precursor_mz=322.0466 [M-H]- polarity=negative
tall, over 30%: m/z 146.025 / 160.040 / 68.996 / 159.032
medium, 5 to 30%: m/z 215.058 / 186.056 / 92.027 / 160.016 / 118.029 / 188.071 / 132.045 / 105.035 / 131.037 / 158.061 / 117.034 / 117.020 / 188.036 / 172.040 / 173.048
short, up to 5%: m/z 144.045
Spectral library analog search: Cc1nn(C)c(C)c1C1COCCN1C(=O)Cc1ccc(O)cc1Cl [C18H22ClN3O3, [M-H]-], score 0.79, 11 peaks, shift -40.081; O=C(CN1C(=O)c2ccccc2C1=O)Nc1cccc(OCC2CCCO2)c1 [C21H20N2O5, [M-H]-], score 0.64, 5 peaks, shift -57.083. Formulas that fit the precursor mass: C13H13ClF3NO3 (+0.8 ppm), C6H13ClF3N7OS (-1.3 ppm), C9H14F4NO5P (-2.2 ppm), C12H5N9O3 (+7.2 ppm), C12H13N5O2S2 (+8.7 ppm); 84 CHNOPSFCl formulas within 10 ppm. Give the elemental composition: C13H13ClF3NO3. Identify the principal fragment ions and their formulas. 186.056 C11H8NO2-; 160.040 C9H6NO2-; 159.032 C9H5NO2-; 146.025 C8H4NO2-; 68.996 CF3-. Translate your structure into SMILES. O=C(c1cc(O)ccc1Cl)N1CCCC(O)(C(F)(F)F)C1. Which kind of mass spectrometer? Bruker timsTOF Pro 2. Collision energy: 60 eV. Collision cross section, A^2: 163.8.
